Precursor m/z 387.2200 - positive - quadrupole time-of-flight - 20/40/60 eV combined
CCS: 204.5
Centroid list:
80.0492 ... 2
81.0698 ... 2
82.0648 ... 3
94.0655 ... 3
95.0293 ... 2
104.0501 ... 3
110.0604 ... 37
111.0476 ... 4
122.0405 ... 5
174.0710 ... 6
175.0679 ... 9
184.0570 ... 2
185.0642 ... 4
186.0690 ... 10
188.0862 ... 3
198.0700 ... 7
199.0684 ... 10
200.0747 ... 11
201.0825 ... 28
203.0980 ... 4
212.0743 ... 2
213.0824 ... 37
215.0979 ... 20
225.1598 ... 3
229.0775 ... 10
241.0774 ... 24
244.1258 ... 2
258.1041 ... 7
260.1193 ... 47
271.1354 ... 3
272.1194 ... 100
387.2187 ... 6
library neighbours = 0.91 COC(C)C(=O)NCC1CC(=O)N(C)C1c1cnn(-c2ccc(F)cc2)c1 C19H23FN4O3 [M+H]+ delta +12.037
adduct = [M+H]+
neutral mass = 386.2118
formula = C21H27FN4O2
smiles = CC(C)CCC(=O)NCC1CC(=O)N(C)C1c1cnn(-c2ccc(F)cc2)c1
